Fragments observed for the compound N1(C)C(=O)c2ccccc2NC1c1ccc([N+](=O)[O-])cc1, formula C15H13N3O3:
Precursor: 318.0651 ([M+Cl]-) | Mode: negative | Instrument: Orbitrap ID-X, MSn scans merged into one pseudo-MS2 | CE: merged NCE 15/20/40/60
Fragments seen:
45.993,"40"
92.027,"16"
102.035,"31"
122.025,"49"
159.056,"100"
177.066,"27"
282.088,"48"
318.065,"16"
